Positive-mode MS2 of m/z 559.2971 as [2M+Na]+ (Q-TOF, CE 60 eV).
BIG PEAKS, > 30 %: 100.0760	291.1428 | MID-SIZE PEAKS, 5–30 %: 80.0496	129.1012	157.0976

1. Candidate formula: C12H20N4O3
2. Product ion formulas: 291.1428 C12H20N4NaO3+, 157.0976 C7H13N2O2+, 100.0760 C5H10NO+
3. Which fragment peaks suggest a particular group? 100.0760 = methylene-morpholinium
4. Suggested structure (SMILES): CCCc1nc(CN2CCOC(C)C2C(N)=O)no1
